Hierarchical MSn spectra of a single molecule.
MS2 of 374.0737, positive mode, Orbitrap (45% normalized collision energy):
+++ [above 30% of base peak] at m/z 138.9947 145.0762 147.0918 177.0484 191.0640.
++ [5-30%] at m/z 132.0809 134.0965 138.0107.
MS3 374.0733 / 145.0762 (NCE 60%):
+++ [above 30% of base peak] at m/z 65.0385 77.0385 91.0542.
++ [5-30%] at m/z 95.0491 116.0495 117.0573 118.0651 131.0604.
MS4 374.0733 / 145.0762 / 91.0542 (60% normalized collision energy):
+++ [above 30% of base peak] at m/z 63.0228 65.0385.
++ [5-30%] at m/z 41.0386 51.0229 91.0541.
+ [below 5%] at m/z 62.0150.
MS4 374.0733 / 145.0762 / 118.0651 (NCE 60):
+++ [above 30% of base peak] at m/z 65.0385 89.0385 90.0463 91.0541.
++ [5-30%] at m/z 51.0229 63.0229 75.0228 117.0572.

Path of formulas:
C18H17ClN3O2S+, minus C9H8ClNO2S gives C9H9N2+, minus C2H2N2 gives C7H7+
C18H17ClN3O2S+, minus C9H8ClNO2S gives C9H9N2+, minus CHN gives C8H8N+
Precursor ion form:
[M+H]+
Formula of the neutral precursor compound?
C18H16ClN3O2S
Write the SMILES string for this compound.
Cc1ccc(C)c(N2C(=O)CSC2=NNC(=O)c2ccccc2Cl)c1
